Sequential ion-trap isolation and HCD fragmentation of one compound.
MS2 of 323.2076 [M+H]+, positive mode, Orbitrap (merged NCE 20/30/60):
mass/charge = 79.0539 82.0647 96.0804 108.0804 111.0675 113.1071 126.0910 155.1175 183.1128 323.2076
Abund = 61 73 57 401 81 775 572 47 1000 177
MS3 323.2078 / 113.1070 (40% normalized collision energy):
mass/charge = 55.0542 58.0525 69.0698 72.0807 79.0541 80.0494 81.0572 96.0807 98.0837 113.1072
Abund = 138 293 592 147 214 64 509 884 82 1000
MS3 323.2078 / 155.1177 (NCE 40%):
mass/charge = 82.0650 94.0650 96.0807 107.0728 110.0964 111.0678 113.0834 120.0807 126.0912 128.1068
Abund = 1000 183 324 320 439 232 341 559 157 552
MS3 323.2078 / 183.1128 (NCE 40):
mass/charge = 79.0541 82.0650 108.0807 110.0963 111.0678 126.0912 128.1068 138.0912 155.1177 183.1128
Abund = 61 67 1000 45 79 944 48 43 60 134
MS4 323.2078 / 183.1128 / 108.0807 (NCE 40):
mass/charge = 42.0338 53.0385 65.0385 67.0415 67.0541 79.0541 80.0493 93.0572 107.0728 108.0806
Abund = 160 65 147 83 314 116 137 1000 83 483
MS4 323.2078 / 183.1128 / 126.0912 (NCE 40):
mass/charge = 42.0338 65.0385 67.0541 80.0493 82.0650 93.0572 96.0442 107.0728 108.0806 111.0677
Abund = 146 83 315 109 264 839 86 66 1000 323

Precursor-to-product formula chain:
C16H27N4O3+, minus C10H14N2O3 gives C6H13N2+
C16H27N4O3+, minus C8H12N2O2 gives C8H15N2O+
C16H27N4O3+, minus C7H12N2O gives C9H15N2O2+, minus C2H5NO2 gives C7H10N+
C16H27N4O3+, minus C7H12N2O gives C9H15N2O2+, minus C2H3NO gives C7H12NO+
Formula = C16H26N4O3
Smiles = CC(C)CCc1noc(CNC2C(=O)NCC23CCOCC3)n1
